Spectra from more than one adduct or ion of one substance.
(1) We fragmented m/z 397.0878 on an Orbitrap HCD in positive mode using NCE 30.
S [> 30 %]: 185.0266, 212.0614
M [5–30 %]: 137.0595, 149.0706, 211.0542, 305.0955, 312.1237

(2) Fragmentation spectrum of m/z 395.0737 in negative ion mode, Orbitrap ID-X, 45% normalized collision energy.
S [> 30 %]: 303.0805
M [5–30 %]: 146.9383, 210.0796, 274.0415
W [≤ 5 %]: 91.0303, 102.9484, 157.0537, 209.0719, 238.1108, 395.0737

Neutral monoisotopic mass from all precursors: 396.0805 from 397.0878 as [M+H]+; 396.0810 from 395.0737 as [M-H]-.
Formula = C17H20N2O5S2
Fragments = from the [M+H]+ precursor, 305.0955 C15H17N2O3S+; 212.0614 C9H12N2O2S+; 185.0266 C8H9O3S+
Smiles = C1CN(c2cccc(NS(=O)(=O)c3ccc(OCC)cc3)c2)S(=O)(=O)C1
